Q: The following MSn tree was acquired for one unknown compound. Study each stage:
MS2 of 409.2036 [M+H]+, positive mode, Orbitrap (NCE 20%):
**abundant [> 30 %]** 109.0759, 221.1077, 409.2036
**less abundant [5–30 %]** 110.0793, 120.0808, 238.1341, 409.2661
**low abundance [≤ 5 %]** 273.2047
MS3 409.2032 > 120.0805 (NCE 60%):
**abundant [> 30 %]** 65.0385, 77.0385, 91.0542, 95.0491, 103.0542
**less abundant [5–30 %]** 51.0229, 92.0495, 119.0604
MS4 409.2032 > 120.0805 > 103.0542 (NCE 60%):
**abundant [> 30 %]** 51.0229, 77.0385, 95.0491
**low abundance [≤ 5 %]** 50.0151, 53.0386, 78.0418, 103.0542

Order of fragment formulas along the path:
C26H25N4O+ -(C18H15N3O)-> C8H10N+ -(H3N)-> C8H7+
1. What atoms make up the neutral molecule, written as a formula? C26H24N4O
2. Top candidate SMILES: O=C(CCn1ccc2ccccc21)NC(Cc1ccccc1)c1nc2ccccc2[nH]1
